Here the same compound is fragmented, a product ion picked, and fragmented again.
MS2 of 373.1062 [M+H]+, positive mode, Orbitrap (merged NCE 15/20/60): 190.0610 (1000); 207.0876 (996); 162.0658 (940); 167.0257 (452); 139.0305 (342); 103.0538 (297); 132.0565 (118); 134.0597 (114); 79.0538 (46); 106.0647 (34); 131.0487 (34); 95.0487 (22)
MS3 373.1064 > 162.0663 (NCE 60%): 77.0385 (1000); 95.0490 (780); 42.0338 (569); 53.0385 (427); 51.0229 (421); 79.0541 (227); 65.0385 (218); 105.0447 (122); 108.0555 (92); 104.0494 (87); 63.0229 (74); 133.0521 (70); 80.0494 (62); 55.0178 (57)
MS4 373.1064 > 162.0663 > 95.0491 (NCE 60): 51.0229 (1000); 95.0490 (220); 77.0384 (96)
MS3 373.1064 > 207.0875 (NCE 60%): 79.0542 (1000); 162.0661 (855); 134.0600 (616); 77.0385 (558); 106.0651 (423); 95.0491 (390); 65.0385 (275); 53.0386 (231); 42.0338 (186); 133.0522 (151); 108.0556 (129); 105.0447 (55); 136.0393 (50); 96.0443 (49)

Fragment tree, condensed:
C18H18ClN4O3+ -(C10H10ClNO2)-> C8H8N3O+
C18H18ClN4O3+ -(C9H7ClO)-> C9H11N4O2+
Anyone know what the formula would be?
C18H17ClN4O3
Structure, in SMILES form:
c1cc2nc(C)c(CC(=O)NC3CCOc4c(Cl)cccc43)c(=O)n2[nH]1
